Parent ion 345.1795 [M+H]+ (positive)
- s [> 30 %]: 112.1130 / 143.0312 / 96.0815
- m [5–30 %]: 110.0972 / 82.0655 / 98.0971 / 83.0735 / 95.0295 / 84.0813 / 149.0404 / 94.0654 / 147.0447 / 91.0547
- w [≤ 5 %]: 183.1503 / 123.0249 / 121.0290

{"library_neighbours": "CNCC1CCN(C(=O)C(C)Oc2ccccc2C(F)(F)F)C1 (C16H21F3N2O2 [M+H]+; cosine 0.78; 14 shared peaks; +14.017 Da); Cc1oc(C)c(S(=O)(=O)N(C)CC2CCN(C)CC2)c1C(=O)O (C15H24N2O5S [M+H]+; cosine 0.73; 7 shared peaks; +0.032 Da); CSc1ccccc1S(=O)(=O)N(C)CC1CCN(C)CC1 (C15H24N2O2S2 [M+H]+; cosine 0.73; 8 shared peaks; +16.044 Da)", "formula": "C17H23F3N2O2", "fragments": "112.1130 C7H14N+; 110.0972 C7H12N+; 96.0815 C6H10N+", "diagnostic_ions": "84.0813 = tetrahydropyridinium (piperidine type)", "smiles": "CC(Oc1ccccc1C(F)(F)F)C(=O)NCC1CCN(C)CC1", "instrument": "Bruker timsTOF Pro 2", "collision_energy": "60 eV", "ccs": "175.3"}
